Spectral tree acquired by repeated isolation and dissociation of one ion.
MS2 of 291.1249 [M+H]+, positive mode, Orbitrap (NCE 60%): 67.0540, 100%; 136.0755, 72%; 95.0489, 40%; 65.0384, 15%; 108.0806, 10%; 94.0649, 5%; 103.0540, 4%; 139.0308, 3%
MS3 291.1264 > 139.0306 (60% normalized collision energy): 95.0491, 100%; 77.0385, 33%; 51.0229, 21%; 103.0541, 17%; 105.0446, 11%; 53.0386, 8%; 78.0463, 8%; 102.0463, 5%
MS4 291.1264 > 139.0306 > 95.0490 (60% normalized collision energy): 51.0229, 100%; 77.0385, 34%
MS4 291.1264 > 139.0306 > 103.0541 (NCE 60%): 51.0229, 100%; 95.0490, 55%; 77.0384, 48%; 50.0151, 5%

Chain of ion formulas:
C16H20ClN2O+ -(C8H12N2O)-> C8H8Cl+ -(ClH)-> C8H7+
formula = C16H19ClN2O
smiles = Cc1nc2c(o1)CCCC2NC(C)c1ccccc1Cl
